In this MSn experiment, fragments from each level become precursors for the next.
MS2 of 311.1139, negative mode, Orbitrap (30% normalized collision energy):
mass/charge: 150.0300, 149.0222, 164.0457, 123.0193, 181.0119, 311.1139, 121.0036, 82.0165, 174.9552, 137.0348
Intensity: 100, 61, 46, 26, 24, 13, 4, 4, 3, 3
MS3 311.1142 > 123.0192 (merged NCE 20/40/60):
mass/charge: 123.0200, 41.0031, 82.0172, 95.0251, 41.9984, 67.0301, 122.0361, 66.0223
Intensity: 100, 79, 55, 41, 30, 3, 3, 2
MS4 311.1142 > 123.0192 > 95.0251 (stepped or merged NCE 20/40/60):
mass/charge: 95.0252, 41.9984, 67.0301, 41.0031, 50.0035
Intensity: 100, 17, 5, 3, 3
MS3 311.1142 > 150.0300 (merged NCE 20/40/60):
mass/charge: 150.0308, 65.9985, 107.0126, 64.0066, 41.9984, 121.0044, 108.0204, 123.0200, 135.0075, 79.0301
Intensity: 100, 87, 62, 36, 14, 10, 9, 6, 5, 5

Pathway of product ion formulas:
C16H15N4O3- -(C10H11NO)-> C6H4N3O2-
ADDUCT: [M-H]-
FORMULA: C16H16N4O3
SMILES: Cc1cccc(C)c1NC(=O)Cn1cnc2onc(C)c2c1=O
NAME: N-(2,6-DIMETHYLPHENYL)-2-{3-METHYL-4-OXO-4H,5H-[1,2]OXAZOLO[5,4-D]PYRIMIDIN-5-YL}ACETAMIDE
